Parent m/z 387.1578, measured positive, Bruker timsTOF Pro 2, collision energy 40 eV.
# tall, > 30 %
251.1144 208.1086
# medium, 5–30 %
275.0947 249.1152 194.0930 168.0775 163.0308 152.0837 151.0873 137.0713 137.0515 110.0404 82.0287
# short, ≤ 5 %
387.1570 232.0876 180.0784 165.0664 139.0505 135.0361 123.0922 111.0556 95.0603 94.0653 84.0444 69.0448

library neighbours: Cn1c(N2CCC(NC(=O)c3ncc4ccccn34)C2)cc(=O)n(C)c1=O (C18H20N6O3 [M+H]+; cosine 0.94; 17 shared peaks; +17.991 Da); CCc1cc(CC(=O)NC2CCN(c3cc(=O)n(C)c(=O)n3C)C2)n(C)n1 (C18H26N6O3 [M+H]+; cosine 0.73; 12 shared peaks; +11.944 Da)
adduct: [M+H]+
formula: C18H19FN6O3
fragments: 251.1144 C11H15N4O3+; 163.0308 C8H4FN2O+; 137.0515 C7H6FN2+
smiles: Cn1c(N2CCC(NC(=O)c3ncc4c(F)cccn34)C2)cc(=O)n(C)c1=O
